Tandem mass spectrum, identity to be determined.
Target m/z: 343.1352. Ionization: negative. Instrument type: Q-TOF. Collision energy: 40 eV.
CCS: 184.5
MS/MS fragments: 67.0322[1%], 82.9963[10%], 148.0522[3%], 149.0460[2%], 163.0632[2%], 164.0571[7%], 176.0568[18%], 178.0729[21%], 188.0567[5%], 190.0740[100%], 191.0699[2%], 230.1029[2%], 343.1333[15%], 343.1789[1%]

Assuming [M-H]-, subtracting the adduct gives 343.1352 + 1.0073 = 344.1425 Da for the neutral.
Tolerance 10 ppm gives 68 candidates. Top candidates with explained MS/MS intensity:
C16H20N6OS +1.6 ppm, 100%
C13H21FN6O2S -1.7 ppm, 100%
C13H18F2N6O3 +4.7 ppm, 100%
C11H20F4N6S +5.4 ppm, 100%
C15H24N2O5S +5.5 ppm, 100%
No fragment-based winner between C16H20N6OS and C13H18F2N6O3; C16H20N6OS is assigned (+1.6 ppm, RDBE 10).
Peak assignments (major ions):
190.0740 C8H8N5O-, loss of C8H11NS
188.0567 C8H6N5O-, loss of C8H13NS
178.0729 C7H8N5O-, loss of C9H11NS
176.0568 C7H6N5O-, loss of C9H13NS
164.0571 C6H6N5O-, loss of C10H13NS
82.9963 C4H3S-, loss of C12H16N6O
Verdict: C1CCN(Cc2cccs2)CCN1c1nc2c(cnn2C)c(=O)[nH]1 (formula C16H20N6OS).
